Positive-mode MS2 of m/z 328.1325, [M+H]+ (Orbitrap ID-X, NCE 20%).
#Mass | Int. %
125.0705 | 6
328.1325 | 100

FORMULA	C14H21N3O4S
PRECURSOR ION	C14H22N3O4S+
FRAGMENTS	125.0705 C6H9N2O+
GROUPS	methoxy; sulfonamide; pyridine; piperazine
SMILES	COc1ccnc(N2CCN(S(=O)(=O)C3CCOC3)CC2)c1
